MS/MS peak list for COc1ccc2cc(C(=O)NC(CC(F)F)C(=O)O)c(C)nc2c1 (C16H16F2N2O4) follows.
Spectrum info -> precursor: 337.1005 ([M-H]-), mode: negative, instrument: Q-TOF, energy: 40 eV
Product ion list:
157.053 999
172.077 499
182.058 72
183.061 187
199.087 53
209.072 99
210.056 58
211.062 64
223.052 109
237.067 71
238.075 265
253.099 31
Ion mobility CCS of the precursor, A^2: 182.4
